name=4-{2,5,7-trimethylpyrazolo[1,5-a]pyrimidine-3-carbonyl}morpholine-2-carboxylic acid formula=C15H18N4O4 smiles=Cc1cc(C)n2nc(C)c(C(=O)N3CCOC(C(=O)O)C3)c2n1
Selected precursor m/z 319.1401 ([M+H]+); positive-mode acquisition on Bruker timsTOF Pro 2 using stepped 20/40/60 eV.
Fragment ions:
(107.0608,0.057); (133.0770,0.093); (134.0727,0.021); (160.0875,0.045); (188.0828,1.000)
Ion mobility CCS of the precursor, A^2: 169.5
